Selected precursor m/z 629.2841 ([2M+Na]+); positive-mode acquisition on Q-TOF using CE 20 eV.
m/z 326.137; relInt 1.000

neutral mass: 303.1471
formula: C17H21NO4
